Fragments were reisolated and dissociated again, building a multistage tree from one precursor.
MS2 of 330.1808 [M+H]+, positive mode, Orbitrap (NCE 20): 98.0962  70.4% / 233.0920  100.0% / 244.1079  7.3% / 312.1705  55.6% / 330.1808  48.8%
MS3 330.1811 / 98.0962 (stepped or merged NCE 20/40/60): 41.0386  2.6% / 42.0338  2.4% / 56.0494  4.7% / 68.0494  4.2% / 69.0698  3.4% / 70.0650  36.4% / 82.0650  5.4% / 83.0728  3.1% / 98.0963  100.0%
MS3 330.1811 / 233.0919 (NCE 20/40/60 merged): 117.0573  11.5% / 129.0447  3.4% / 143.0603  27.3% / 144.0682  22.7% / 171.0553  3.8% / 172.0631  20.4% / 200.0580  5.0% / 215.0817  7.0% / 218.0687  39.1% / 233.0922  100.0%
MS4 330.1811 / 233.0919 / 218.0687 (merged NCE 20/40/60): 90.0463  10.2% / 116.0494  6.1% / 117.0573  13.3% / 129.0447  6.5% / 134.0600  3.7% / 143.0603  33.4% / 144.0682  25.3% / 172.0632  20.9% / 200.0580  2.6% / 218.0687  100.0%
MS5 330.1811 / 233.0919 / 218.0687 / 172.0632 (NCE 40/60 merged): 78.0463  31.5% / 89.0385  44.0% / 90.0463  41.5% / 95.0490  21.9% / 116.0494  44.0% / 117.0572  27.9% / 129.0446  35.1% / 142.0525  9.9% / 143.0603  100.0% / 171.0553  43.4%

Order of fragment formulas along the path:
C18H24N3O3+, minus C12H12N2O3 gives C6H12N+
Suggest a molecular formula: C18H23N3O3. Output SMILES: COc1ccc(C)cc1-n1cnc(C(=O)N2CCCC2(C)CO)c1.
